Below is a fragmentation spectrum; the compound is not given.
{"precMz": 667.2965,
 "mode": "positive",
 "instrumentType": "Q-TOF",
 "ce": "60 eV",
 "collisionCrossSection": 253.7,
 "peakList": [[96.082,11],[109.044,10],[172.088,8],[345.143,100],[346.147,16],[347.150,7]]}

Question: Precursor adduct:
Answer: [2M+Na]+
Question: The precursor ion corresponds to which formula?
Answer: C34H36N12NaO2+
Question: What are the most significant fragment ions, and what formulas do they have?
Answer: 345.143 C17H18N6NaO+, 172.088 C10H10N3+
Question: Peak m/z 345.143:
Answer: C17H18N6NaO+
Question: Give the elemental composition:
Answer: C17H18N6O
Question: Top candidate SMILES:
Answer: Cc1nc(C(NC(=O)CCc2ccncn2)c2ccccc2)n[nH]1
